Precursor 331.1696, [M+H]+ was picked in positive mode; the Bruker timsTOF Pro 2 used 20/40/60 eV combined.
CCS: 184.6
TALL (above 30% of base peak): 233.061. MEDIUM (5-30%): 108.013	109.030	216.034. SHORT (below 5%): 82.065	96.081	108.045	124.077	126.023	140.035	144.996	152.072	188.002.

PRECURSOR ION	C15H27N2O4S+
FORMULA	C15H26N2O4S
GROUPS	amide; sulfonamide; furan
SMILES	c1c(S(=O)(=O)N(C)C)oc(C)c1C(=O)NC(CC)(CC)CC
NAME	5-(dimethylsulfamoyl)-N-(3-ethylpentan-3-yl)-2-methylfuran-3-carboxamide
